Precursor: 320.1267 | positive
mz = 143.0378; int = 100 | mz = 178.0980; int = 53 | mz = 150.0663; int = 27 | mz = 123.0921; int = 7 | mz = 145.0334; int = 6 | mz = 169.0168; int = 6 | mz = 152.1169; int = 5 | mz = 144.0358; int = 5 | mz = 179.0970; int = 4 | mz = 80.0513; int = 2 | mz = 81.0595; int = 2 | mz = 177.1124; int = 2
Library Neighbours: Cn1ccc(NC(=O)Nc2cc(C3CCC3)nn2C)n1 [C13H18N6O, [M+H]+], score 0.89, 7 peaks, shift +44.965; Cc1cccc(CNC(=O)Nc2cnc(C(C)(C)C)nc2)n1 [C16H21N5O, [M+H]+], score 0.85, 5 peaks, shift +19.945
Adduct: [M+H]+
Candidate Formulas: C14H18N5O2P (-1.2 ppm), C15H18ClN5O (-1.8 ppm), C18H16F3NO (+3.2 ppm), C15H17N3O5 (+8.2 ppm); 46 CHNOPSFCl formulas within 10 ppm
Formula: C15H18ClN5O
Rdbe: 9
Groups: urea, pyridine, aryl chloride
Smiles: CCNc1cc(CNC(=O)Nc2ccnc(C)c2Cl)ccn1
Name: 1-(3-chloro-2-methylpyridin-4-yl)-3-{[2-(ethylamino)pyridin-4-yl]methyl}urea
Instrument: Bruker timsTOF Pro 2
Collision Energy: 40 eV
Ccs: 185.0
